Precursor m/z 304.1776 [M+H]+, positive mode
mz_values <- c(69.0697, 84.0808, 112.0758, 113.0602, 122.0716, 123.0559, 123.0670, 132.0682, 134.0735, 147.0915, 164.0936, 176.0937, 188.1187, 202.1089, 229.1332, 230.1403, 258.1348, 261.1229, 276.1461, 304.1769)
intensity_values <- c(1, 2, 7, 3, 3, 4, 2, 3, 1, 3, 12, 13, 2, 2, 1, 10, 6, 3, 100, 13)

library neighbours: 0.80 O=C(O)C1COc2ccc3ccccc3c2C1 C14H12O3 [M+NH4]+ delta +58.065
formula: C15H21N5O2
neutral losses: C2H4 (ethylene) to 276.1461
diagnostic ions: 84.0808 = tetrahydropyridinium (piperidine type)
rdbe: 8
smiles: CCOC(=O)C1CCN(c2cc(CC)nc3ncnn23)CC1
instrument: Bruker timsTOF Pro 2
collision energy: 40 eV
ccs: 173.4
